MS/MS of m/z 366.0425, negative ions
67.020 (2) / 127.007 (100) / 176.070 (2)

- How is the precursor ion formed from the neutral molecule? [M-H]-
- Enter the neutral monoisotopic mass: 367.0490
- Elemental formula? C16H15Cl2N3O3
- Exercise: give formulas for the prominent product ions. 127.007 C5H4ClN2-
- Anyone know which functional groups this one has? amide; pyridine; piperidine; furan; aryl chloride
- Tentative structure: O=C(Nc1ccc(Cl)cn1)C1CCN(C(=O)c2ccc(Cl)o2)CC1
- Name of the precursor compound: 1-(5-chlorofuran-2-carbonyl)-N-(5-chloropyridin-2-yl)piperidine-4-carboxamide
- MS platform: Bruker timsTOF Pro 2
- Collision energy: 60 eV
- Collision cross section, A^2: 190.4
